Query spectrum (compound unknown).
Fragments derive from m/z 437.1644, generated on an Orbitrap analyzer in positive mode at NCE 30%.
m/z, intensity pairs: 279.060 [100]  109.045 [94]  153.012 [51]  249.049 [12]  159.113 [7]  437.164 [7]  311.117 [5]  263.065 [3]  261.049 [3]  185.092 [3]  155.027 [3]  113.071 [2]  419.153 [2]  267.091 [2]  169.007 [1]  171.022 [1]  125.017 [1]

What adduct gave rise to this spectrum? [M+H]+. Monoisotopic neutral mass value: 436.1581. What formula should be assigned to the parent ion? C20H26FN4O4S+. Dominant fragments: 311.117 C13H19N4O3S+, 279.060 C13H12FN2O2S+, 263.065 C13H12FN2OS+, 261.049 C13H10FN2OS+, 249.049 C12H10FN2OS+, 159.113 C7H15N2O2+, 153.012 C6H5N2OS+, 109.045 C7H6F+. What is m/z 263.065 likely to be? C13H12FN2OS+. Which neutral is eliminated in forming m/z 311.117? C7H7FO. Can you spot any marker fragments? 109.045 = fluorobenzyl. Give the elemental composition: C20H25FN4O4S. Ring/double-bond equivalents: 10. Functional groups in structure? amide, alcohol, carbamate, thioether, benzene ring, piperazine, imidazole. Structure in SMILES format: C1CN(C(=O)CSc2ncc(CO)n2Cc2ccc(F)cc2)CCN1C(=O)OCC.
